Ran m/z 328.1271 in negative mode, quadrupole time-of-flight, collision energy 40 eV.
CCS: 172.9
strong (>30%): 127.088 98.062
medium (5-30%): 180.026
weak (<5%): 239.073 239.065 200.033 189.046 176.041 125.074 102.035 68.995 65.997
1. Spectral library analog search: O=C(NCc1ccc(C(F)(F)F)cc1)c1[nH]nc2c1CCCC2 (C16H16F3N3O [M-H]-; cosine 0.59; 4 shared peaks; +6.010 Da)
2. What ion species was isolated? [M-H]-
3. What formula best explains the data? C15H18F3N3O2
4. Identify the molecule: N3-ethyl-N1-(2,2,2-trifluoro-1-phenylethyl)azetidine-1,3-dicarboxamide
5. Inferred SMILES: c1ccc(C(NC(=O)N2CC(C(=O)NCC)C2)C(F)(F)F)cc1
